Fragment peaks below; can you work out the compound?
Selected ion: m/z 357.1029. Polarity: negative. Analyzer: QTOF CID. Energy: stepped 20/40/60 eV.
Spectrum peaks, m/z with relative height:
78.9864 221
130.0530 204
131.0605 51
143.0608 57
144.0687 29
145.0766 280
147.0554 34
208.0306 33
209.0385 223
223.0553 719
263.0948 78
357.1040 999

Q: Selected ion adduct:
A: [M-H]-
Q: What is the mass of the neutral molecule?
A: 358.1100
Q: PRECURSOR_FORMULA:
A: C17H17N4O3S-
Q: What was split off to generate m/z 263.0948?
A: C2H6O2S
Q: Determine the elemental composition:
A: C17H18N4O3S
Q: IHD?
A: 11
Q: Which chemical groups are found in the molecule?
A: amide; benzene ring; pyridine; imidazole
Q: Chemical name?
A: 2-[2-(methanesulfonylmethyl)-1H-1,3-benzodiazol-1-yl]-N-[(pyridin-2-yl)methyl]acetamide
Q: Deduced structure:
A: CS(=O)(=O)Cc1nc2ccccc2n1CC(=O)NCc1ccccn1
